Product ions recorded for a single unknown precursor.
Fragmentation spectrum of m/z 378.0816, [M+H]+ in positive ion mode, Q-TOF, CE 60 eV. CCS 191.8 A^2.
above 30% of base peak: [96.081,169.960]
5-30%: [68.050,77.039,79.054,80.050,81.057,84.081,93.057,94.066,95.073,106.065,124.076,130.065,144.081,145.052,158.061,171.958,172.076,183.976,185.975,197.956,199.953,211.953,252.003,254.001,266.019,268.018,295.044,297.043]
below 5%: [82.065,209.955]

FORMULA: C17H20BrN3O2
GROUPS: amide; tertiary amine; benzene ring; piperidine; aryl bromide; alkyne
SMILES: C#CCNC(=O)CN1CCC(C(=O)Nc2ccc(Br)cc2)CC1
